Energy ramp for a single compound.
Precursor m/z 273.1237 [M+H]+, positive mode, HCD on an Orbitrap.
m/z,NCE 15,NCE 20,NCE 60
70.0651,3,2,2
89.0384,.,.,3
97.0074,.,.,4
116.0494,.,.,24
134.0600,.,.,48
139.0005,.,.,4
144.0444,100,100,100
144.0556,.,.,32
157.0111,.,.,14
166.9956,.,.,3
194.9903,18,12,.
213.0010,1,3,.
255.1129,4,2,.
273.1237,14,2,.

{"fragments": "144.0444 C9H6NO+, 116.0494 C8H6N+", "formula": "C15H16N2O3", "smiles": "O=C(O)CC1CCCN1C(=O)c1ccc2cc[nH]c2c1"}
